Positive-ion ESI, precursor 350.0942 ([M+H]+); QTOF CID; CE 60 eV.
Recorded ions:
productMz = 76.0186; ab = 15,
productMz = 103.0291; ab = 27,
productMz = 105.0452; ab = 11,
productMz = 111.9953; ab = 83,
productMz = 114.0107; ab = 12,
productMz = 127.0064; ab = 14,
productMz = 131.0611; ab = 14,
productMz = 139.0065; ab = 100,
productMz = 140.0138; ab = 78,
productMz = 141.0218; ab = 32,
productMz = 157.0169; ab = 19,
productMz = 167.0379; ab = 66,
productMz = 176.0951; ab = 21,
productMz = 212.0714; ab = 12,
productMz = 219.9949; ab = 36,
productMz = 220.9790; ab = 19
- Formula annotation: C13H20ClN3O4S
- Name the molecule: 5-chloro-6-[(3-hydroxypropyl)amino]-N-[(oxolan-3-yl)methyl]pyridine-3-sulfonamide
- Translate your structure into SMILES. O=S(=O)(NCC1CCOC1)c1cnc(NCCCO)c(Cl)c1
